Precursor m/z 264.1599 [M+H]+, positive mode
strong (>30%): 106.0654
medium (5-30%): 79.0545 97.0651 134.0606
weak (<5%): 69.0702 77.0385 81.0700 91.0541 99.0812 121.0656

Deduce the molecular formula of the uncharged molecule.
C15H21NO3
Which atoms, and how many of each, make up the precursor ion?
C15H22NO3+
Which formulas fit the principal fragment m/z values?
134.0606 C8H8NO+; 106.0654 C7H8N+; 79.0545 C6H7+
Which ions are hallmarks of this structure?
91.0541 = benzyl/tropylium, 77.0385 = phenyl
Double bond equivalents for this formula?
6
Q: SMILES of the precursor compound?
COC(C(=O)NC1(C)CCOCC1)c1ccccc1
Which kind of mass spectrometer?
Bruker timsTOF Pro 2
Which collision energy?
40 eV
Collision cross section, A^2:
159.6
